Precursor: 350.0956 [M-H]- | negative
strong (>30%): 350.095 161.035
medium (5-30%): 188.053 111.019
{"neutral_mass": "351.1041", "candidate_formulas": "C13H20Cl2FN5O (0.0 ppm), C10H23ClFN3O5S (-0.6 ppm), C19H17N3O2S (-3.6 ppm); 49 CHNOPSFCl formulas within 5 ppm", "formula": "C19H17N3O2S", "precursor_ion": "C19H16N3O2S-", "rdbe": "13", "smiles": "NC(=O)c1cccc(NC(=O)c2c(-n3cccc3)sc3c2CCC3)c1", "instrument": "Orbitrap ID-X", "collision_energy": "NCE 20%"}
